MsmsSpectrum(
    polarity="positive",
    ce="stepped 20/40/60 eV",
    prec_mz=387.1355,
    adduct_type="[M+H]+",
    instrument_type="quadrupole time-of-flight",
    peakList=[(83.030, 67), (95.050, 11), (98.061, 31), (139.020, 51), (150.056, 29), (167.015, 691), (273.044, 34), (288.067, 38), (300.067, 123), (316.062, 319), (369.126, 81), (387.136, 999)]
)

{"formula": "C20H19FN2O5", "smiles": "COc1ccc(C(=O)N2CCCC2)cc1NC(=O)c1ccc(C(=O)O)cc1F"}
